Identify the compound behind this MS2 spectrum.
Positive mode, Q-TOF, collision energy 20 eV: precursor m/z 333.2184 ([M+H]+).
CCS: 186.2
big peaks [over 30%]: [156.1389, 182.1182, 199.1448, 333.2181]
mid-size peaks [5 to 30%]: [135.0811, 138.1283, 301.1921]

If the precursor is [M+H]+, then M = 333.2184 - 1.0073 = 332.2111 Da.
Mass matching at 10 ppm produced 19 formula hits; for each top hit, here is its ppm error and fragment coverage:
C16H29FN2O4 0.0 ppm, 89%
C19H28N2O3 +3.4 ppm, 100%
C13H29N6O2P +6.5 ppm, 94%
C12H25FN8O2 +8.0 ppm, 94%
Scoring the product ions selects C19H28N2O3 (mass error +3.4 ppm, RDBE 7).
Taking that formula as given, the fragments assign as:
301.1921 C18H25N2O2+, loss of methanol (CH4O)
199.1448 C10H19N2O2+, loss of C9H10O
182.1182 C10H16NO2+, loss of C9H13NO
156.1389 C9H18NO+, loss of C10H11NO2
138.1283 C9H16N+, loss of C10H13NO3
135.0811 C9H11O+, loss of C10H18N2O2
The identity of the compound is COCC(NC(=O)N1CCC(C2CCCO2)CC1)c1ccccc1, formula C19H28N2O3.
